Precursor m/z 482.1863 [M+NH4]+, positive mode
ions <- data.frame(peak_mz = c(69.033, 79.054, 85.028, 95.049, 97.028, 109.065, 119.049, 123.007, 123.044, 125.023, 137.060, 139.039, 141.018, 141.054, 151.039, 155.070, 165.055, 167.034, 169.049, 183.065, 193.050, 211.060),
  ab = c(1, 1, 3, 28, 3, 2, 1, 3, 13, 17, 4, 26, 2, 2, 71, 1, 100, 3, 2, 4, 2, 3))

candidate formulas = C19H28O13 (-1.1 ppm), C16H24Cl2F2N10 (-1.2 ppm), C19H22ClF5N6 (+2.2 ppm); 148 CHNOPSFCl formulas within 5 ppm
formula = C19H28O13
fragments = 165.055 C9H9O3+; 151.039 C8H7O3+; 139.039 C7H7O3+; 125.023 C6H5O3+; 95.049 C6H7O+
np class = Terpenoids; Monoterpenoids; Secoiridoid monoterpenoids
smiles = COC(=O)C1=COC(OC2OC(CO)C(O)C(O)C2O)C(C(C)OC(C)=O)C1CC(=O)O
name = Diderroside
main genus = Calycophyllum
instrument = Orbitrap ID-X
collision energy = 60% (normalized)
